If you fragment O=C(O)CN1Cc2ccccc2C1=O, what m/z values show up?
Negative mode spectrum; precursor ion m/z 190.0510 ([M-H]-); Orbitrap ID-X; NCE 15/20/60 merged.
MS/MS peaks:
41.9981 26 CNO-
91.0548 7 C7H7-
128.0501 2 C9H6N-
131.0372 8 C8H5NO-
144.0448 9 C9H6NO-
146.0606 100 C9H8NO-
190.0505 45 C10H8NO3-
